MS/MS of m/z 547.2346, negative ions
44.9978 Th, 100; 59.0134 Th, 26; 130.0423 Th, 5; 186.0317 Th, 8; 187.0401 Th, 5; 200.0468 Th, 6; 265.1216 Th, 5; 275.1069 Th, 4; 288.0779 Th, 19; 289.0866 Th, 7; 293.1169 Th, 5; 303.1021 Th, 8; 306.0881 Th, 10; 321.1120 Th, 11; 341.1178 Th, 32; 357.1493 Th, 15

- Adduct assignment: [M+HCOO]-
- Formula: C28H35FO7
- Give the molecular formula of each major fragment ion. 130.0423 C9H6O-; 59.0134 C2H3O2-; 44.9978 CHO2-
- Which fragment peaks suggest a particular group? 59.0134 = acetate or sugar cross-ring ion
- Chemical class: Steroids and steroid derivatives / Pregnane steroids
- Name: amcinonide
- SMILES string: CC(=O)OCC(=O)C12OC3(CCCC3)OC1CC1C3CCC4=CC(=O)C=CC4(C)C3(F)C(O)CC12C
- MS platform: Orbitrap ID-X
- CE: NCE 60
